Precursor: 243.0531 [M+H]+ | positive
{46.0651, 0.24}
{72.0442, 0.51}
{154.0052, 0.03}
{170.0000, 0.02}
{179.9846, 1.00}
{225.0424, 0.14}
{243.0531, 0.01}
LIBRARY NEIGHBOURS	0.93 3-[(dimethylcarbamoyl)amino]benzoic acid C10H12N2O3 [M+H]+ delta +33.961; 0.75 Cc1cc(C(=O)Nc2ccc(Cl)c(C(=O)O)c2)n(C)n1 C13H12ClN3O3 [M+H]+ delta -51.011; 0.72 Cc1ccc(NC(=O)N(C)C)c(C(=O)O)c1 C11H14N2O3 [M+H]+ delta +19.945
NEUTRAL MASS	242.0458
FORMULA	C10H11ClN2O3
GROUPS	carboxylic acid, urea, benzene ring, aryl chloride
SMILES	CN(C)C(=O)Nc1ccc(Cl)c(C(=O)O)c1
NAME	2-chloro-5-[(dimethylcarbamoyl)amino]benzoic acid
INSTRUMENT	Orbitrap ID-X
COLLISION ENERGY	NCE 30%
